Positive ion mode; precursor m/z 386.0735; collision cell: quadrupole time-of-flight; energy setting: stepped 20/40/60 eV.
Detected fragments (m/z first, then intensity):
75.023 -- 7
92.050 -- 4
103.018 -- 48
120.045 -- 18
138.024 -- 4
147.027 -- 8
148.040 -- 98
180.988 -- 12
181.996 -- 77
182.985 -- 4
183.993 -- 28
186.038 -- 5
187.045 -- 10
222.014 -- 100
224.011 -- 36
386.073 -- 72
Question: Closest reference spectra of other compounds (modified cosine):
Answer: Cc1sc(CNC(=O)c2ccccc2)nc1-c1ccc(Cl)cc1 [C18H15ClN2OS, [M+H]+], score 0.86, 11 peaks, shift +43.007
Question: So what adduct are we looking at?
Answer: [M+H]+
Question: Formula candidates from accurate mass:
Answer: C24H13ClFNO (-1.9 ppm), C19H16ClN3O2S (+2.7 ppm), C15H14F2N3O5P (+6.0 ppm); 175 CHNOPSFCl formulas within 10 ppm
Question: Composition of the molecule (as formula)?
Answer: C19H16ClN3O2S
Question: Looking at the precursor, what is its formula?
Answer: C19H17ClN3O2S+
Question: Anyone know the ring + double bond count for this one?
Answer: 13
Question: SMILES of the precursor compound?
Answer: c1cc(C(N)=O)ccc1C(=O)NCc1nc(-c2ccc(Cl)cc2)c(C)s1
